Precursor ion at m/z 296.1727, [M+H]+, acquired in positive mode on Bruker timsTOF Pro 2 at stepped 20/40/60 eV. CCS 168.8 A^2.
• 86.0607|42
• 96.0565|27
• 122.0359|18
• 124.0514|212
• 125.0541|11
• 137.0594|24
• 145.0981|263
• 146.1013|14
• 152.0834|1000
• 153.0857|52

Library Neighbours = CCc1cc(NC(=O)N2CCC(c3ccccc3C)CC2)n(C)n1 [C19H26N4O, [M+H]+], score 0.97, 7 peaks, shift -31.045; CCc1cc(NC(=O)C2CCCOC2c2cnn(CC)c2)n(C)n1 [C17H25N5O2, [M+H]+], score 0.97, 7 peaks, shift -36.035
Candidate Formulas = C11H26N3O4P (-2.3 ppm), C12H26ClN3O3 (-2.9 ppm), C13H21N5O3 (+3.3 ppm), C13H21F4N3 (-5.9 ppm); 13 CHNOPSFCl formulas within 10 ppm
Formula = C13H21N5O3
Precursor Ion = C13H22N5O3+
Smiles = CCc1cc(NC(=O)N2CCOC(C(=O)NC)C2)n(C)n1
